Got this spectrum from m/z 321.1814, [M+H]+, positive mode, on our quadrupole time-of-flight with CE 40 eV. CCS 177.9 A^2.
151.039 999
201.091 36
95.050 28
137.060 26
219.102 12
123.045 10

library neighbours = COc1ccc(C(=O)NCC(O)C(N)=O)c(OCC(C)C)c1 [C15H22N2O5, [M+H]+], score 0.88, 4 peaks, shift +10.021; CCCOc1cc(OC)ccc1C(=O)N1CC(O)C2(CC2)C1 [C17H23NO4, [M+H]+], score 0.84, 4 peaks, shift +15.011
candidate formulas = C17H24N2O4 (+1.6 ppm), C10H21F5N6 (-2.1 ppm), C18H20N6 (-2.6 ppm), C18H25FN2S (+5.9 ppm); 27 CHNOPSFCl formulas within 10 ppm
formula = C17H24N2O4
precursor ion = C17H25N2O4+
smiles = COc1ccc(C(=O)N(C)CCC(N)=O)c(OC2CCCC2)c1
